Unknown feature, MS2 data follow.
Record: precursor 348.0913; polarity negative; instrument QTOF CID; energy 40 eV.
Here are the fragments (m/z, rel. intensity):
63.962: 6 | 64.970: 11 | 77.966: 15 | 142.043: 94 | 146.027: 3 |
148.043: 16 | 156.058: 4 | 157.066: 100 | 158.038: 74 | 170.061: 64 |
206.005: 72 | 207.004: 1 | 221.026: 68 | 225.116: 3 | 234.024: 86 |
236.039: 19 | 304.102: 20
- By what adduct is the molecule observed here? [M-H]-
- Neutral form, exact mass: 349.0984
- Which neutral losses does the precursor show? CO2 (carbon dioxide) to 304.102
- What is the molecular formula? C17H19NO5S
- Anyone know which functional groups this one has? carboxylic acid, methoxy, sulfonamide, benzene ring, piperidine
- What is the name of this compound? 1-[(4-methoxynaphthalen-1-yl)sulfonyl]piperidine-4-carboxylic acid
- 2D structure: COc1ccc(S(=O)(=O)N2CCC(C(=O)O)CC2)c2ccccc12
